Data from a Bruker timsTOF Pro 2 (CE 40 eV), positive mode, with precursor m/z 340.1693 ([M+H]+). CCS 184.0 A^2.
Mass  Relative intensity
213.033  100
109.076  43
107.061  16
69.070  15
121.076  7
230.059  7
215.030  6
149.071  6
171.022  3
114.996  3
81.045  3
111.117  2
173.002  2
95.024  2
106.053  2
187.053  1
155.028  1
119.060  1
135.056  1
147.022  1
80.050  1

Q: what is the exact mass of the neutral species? 339.1617. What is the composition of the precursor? C16H26N3O3S+. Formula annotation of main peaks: 109.076 C6H9N2+; 107.061 C6H7N2+; 69.070 C5H9+. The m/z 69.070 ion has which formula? C5H9+. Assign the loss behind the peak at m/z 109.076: C10H17NO3S. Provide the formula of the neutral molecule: C16H25N3O3S. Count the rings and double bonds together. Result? 6. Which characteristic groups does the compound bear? amide; imidazole; long alkyl chain. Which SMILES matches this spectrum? C1CCCCCCC1NC(=O)CS(=O)(=O)c1nccn1C1CC1.
